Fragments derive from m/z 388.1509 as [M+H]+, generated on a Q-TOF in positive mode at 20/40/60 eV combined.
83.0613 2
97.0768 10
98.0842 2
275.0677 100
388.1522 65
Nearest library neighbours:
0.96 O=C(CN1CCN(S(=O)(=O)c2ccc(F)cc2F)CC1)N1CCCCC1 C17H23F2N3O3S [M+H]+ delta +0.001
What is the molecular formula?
C17H23F2N3O3S
Chemical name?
2-[4-(2,5-difluorobenzenesulfonyl)piperazin-1-yl]-1-(piperidin-1-yl)ethan-1-one
What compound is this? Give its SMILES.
C1CCCN(C(=O)CN2CCN(S(=O)(=O)c3cc(F)ccc3F)CC2)C1
